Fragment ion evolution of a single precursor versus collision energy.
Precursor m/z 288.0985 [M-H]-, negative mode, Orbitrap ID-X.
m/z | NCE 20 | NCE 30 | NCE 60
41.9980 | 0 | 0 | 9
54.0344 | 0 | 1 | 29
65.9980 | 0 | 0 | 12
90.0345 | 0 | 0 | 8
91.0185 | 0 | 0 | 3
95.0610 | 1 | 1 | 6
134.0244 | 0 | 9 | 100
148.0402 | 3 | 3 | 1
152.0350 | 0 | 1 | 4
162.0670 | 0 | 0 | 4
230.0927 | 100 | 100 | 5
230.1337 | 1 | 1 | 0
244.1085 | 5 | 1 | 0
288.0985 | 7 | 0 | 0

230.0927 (C12H12N3O2-) rules the low-energy spectrum, and 134.0244 (C7H4NO2-) rules the high-energy one.
FRAGMENTS	230.0927 C12H12N3O2-; 134.0244 C7H4NO2-
FORMULA	C14H15N3O4
SMILES	Cc1cc(C(=O)Nc2cccc(OCC(=O)O)c2)n(C)n1
